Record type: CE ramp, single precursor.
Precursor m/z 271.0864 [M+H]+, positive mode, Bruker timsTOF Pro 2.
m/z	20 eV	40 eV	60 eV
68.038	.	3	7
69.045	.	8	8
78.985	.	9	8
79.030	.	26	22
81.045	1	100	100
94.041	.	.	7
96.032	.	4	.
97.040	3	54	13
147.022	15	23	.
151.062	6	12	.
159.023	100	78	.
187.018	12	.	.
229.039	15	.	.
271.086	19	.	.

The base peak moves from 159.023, C5H7N2O2S+, at the lowest energy to 81.045, C4H5N2+, at the highest.
{"fragments": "229.039 C7H9N4O3S+, 159.023 C5H7N2O2S+, 151.062 C6H7N4O+, 147.022 C4H7N2O2S+, 97.040 C4H5N2O+, 81.045 C4H5N2+, 79.030 C4H3N2+", "formula": "C10H14N4O3S", "smiles": "CC(C)c1noc(Cn2ccnc2S(C)(=O)=O)n1"}
